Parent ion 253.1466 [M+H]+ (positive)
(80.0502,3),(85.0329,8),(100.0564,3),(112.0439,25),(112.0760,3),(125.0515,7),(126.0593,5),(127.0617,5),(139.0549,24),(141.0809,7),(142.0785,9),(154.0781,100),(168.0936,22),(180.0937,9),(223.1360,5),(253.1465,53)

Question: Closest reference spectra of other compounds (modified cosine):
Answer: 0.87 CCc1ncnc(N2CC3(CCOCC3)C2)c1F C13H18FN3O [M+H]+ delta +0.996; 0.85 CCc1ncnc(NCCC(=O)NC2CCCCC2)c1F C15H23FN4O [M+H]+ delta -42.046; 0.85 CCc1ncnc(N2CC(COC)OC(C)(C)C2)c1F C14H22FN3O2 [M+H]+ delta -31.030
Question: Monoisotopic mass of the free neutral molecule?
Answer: 252.1386
Question: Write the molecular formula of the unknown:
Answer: C12H17FN4O
Question: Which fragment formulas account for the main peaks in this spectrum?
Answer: 168.0936 C8H11FN3+; 154.0781 C7H9FN3+; 112.0439 C5H5FN2+
Question: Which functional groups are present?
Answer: secondary amine; pyrimidine; aryl fluoride
Question: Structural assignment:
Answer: CCc1ncnc(N2CC(NC3COC3)C2)c1F
Question: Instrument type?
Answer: Bruker timsTOF Pro 2
Question: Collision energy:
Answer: stepped 20/40/60 eV
Question: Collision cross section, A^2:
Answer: 161.3
